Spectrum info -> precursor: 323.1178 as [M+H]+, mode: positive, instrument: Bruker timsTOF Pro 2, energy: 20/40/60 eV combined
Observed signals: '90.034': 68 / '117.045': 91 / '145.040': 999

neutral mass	322.1100
formula	C14H18N4O3S
smiles	CCNS(=O)(=O)C1CCN(C(=O)c2cnn3ccccc23)C1
